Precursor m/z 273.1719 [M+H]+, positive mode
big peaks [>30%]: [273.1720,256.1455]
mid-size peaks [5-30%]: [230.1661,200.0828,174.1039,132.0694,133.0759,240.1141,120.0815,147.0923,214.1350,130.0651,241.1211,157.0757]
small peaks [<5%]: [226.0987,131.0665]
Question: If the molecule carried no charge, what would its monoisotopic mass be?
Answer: 272.1637
Question: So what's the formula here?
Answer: C15H20N4O
Question: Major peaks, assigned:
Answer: 256.1455 C15H18N3O+, 230.1661 C14H20N3+, 200.0828 C11H10N3O+
Question: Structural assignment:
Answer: Cc1ccc(-n2nc(C(C)(C)C)cc2NC(N)=O)cc1
Question: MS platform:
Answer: Bruker timsTOF Pro 2
Question: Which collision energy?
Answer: stepped 20/40/60 eV
Question: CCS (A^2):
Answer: 171.6
